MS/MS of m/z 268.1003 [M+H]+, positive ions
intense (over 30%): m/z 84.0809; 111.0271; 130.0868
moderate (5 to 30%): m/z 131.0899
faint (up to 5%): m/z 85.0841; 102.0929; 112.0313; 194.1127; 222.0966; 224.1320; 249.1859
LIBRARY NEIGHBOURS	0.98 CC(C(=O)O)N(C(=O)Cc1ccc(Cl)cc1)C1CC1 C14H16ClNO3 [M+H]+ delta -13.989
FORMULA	C13H17NO3S
FRAGMENTS	130.0868 C6H12NO2+; 111.0271 C6H7S+; 84.0809 C5H10N+
NAME	2-[N-cyclopropyl-2-(5-methylthiophen-2-yl)acetamido]propanoic acid
SMILES	Cc1ccc(CC(=O)N(C2CC2)C(C)C(=O)O)s1
INSTRUMENT	Bruker timsTOF Pro 2
COLLISION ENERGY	20 eV
CCS	158.9
